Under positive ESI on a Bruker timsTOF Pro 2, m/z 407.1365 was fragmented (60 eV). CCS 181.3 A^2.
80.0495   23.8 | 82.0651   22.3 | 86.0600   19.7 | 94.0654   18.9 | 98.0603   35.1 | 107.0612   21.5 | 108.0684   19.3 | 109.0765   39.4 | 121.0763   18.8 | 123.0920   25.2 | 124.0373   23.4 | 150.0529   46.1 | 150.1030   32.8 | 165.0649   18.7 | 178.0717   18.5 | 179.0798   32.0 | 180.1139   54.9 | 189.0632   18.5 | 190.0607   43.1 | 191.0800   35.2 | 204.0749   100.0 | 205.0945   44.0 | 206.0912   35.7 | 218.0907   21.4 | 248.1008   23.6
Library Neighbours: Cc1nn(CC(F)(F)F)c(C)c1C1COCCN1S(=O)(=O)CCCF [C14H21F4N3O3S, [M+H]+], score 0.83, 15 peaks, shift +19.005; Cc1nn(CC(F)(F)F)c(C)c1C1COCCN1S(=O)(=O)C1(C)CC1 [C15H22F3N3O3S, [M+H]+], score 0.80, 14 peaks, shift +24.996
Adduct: [M+H]+
Candidate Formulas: C16H21F3N4O3S (+1.4 ppm), C14H23F5N4S2 (+2.0 ppm), C12H23N8O4PS (-2.1 ppm), C13H25F2N2O8P (-6.0 ppm); 176 CHNOPSFCl formulas within 10 ppm
Formula: C16H21F3N4O3S
Smiles: Cc1nn(CC(F)(F)F)c(C)c1C1COCCN1S(=O)(=O)CC1(C#N)CC1
